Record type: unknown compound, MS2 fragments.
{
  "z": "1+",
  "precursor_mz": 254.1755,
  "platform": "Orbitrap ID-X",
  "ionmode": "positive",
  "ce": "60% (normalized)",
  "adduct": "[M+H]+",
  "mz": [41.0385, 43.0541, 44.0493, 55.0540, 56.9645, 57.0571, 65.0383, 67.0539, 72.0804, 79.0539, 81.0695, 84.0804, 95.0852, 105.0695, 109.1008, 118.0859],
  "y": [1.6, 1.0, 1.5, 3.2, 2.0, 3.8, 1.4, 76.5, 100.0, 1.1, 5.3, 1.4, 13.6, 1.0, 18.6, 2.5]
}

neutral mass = 253.1678
fragments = 109.1008 C8H13+, 95.0852 C7H11+, 81.0695 C6H9+, 72.0804 C4H10N+, 67.0539 C5H7+
formula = C14H23NO3
rdbe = 4
smiles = CCC(C(=O)O)N(C)C(=O)CC1CC2CCC1C2
